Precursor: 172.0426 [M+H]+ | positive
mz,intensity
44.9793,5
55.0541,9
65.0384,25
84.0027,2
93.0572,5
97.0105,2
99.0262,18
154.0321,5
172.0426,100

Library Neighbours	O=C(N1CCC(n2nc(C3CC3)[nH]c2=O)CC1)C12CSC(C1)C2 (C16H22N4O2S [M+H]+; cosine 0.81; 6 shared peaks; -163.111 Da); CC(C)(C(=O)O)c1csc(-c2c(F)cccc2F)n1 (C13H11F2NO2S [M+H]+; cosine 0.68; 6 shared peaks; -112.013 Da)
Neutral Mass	171.0354
Candidate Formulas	C7H9NO2S (-0.4 ppm), C5H3F2N5 (-1.9 ppm)
Formula	C7H9NO2S
Groups	carboxylic acid, thiazole
Smiles	CC(C)c1csc(C(=O)O)n1
Name	4-ISOPROPYLTHIAZOLE-2-CARBOXYLIC ACID
Instrument	Orbitrap ID-X, MSn scans merged into one pseudo-MS2
Collision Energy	stepped or merged NCE 15/20/40/60
